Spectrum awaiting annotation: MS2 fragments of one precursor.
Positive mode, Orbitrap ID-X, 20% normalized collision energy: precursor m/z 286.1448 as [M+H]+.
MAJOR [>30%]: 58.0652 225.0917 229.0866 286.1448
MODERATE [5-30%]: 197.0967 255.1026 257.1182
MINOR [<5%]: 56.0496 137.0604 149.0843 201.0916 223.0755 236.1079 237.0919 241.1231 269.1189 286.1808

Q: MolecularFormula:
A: C17H19NO3
Q: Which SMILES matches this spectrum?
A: COc1ccc2c3c1OC1CC(=O)C=CC31CCN(C)C2
Q: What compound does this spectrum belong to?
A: Galanthaminone
Q: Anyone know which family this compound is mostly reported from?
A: Amaryllidaceae
